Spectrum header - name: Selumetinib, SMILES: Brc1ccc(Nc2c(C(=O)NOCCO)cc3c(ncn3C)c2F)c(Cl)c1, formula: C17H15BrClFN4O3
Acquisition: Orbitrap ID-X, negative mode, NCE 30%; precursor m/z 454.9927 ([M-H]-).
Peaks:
392.9544  100
377.9310  53
78.9181  39
208.0513  11
454.9912  10
357.9856  6
41.9980  4
59.0131  4
357.9250  4
334.9251  4
164.0620  4
329.9429  4
336.9713  3
